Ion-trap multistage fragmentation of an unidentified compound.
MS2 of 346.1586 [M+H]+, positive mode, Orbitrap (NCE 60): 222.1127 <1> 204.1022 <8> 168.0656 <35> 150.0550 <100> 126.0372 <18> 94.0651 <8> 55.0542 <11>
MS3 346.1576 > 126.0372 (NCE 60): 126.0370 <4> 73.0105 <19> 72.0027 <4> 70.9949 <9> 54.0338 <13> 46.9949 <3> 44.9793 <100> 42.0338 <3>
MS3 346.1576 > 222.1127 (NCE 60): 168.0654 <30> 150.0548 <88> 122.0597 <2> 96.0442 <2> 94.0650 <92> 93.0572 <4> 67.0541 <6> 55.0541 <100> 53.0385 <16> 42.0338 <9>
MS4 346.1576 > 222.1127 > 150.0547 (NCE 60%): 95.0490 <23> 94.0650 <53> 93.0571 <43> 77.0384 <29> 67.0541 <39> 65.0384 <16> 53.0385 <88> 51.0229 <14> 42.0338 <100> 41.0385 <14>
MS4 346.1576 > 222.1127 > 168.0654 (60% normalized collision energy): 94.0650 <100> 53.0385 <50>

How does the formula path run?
C18H24N3O2S+ -(C12H16N2O2)-> C6H8NS+
formula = C18H23N3O2S
smiles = Cc1nc(CCNC(=O)c2c(C)cc(C)n(CC3CC3)c2=O)cs1
